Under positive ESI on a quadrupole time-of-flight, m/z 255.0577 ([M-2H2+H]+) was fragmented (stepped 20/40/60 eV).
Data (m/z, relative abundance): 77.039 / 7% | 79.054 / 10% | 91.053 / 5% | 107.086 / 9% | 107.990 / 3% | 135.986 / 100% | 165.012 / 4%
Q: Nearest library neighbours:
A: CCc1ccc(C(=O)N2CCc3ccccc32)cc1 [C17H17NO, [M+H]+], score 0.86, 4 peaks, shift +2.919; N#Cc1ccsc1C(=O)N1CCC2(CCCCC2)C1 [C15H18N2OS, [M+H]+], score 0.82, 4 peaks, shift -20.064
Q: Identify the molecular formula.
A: C14H14N2OS
Q: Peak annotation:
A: 165.012 C7H5N2OS+; 135.986 C6H2NOS+; 107.990 C5H2NS+; 107.086 C8H11+; 91.053 C7H7+; 79.054 C6H7+; 77.039 C6H5+
Q: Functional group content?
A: amide, nitrile, pyrrolidine, thiophene
Q: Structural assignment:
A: N#Cc1ccsc1C(=O)N1CC2CC=CCC2C1
